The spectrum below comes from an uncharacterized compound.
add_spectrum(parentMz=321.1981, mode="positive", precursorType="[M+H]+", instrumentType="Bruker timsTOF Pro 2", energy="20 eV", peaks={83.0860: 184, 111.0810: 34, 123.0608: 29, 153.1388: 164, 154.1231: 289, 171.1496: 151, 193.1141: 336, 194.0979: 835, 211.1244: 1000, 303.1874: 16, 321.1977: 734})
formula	C18H25FN2O2
smiles	CC(C(=O)NCCNC(=O)C1CCCCC1)c1cccc(F)c1
name	N-[2-(cyclohexylformamido)ethyl]-2-(3-fluorophenyl)propanamide
